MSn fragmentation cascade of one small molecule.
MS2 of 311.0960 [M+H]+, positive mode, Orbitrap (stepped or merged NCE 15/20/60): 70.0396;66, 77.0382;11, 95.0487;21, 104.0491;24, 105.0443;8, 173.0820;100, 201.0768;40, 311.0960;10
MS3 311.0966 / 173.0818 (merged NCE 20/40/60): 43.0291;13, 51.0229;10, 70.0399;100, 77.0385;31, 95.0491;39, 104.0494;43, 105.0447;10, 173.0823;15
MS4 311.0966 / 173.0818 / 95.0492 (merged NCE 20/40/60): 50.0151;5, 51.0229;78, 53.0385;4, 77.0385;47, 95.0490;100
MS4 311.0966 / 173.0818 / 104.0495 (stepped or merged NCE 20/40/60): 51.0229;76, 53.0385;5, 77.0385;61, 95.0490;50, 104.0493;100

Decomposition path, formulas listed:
C16H15N4OS+, minus C7H6OS gives C9H9N4+, minus C2H3N3 gives C7H6N+
Formula	C16H14N4OS
Smiles	O=C(Nn1cnnc1)C(Sc1ccccc1)c1ccccc1
